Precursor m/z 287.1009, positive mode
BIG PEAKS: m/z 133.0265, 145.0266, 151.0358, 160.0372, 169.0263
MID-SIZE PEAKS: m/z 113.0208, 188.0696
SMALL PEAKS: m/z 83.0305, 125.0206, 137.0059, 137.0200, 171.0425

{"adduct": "[M+H]+", "formula": "C13H13F3N2O2", "precursor_ion": "C13H14F3N2O2+", "fragments": "160.0372 C7H5F3N+; 151.0358 C9H5F2+; 145.0266 C7H4F3+", "groups": "amide; lactam; benzene ring; aryl fluoride", "smiles": "CCN1C(=O)CC(C(N)=O)C1c1cc(F)c(F)c(F)c1", "instrument": "Bruker timsTOF Pro 2", "collision_energy": "60 eV", "ccs": "162.4"}
